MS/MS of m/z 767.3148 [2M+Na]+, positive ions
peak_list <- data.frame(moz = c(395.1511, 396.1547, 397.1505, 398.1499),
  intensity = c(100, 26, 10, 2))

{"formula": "C19H24N4O2S", "fragments": "395.1511 C19H24N4NaO2S+", "instrument": "Bruker timsTOF Pro 2", "collision_energy": "60 eV", "ccs": "275.4"}
